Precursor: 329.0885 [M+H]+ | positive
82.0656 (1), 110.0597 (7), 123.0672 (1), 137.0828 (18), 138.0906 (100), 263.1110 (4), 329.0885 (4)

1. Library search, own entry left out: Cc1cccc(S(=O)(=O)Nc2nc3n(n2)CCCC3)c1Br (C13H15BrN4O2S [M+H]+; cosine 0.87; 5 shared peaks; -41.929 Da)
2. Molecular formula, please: C13H14F2N4O2S
3. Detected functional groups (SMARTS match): sulfonamide, benzene ring, aryl fluoride
4. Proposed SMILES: Cc1cc(S(=O)(=O)Nc2nc3n(n2)CCCC3)c(F)cc1F
5. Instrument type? Bruker timsTOF Pro 2
6. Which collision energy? 40 eV
7. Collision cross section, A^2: 171.9
